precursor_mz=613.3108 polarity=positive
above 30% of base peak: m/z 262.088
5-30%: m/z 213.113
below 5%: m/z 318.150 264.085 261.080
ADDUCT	[2M+Na]+
FORMULA	C16H25NO2S
FRAGMENTS	318.150 C16H25NNaO2S+, 262.088 C12H17NNaO2S+
SMILES	CC(C)CC(=O)Nc1cccc(CS(=O)C(C)(C)C)c1
INSTRUMENT	Bruker timsTOF Pro 2
COLLISION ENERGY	60 eV
CCS	239.8
